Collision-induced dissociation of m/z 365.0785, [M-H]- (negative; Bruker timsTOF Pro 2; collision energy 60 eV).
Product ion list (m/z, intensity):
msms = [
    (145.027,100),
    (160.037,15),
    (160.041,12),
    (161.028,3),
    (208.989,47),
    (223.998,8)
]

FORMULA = C14H17F3N2O4S
NAME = 3-{4-[3-(trifluoromethyl)benzenesulfonyl]piperazin-1-yl}propanoic acid
SMILES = O=C(O)CCN1CCN(S(=O)(=O)c2cccc(C(F)(F)F)c2)CC1
